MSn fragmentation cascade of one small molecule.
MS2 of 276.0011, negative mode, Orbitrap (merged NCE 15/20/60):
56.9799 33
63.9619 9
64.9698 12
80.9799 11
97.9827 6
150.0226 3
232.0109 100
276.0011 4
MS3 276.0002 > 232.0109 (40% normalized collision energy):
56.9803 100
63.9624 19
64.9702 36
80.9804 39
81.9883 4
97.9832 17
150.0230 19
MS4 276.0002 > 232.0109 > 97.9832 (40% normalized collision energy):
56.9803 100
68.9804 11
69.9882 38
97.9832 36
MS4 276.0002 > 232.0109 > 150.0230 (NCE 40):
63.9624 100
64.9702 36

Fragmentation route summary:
C9H10NO5S2- -(CO2)-> C8H10NO3S2- -(C4H8NO2S)-> C4H2OS-
C9H10NO5S2- -(CO2)-> C8H10NO3S2- -(C4H2S)-> C4H8NO3S-
Q: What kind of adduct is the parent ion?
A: [M-H]-
Q: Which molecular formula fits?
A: C9H11NO5S2
Q: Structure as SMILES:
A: O=C(O)c1ccc(S(=O)(=O)N2CCOCC2)s1
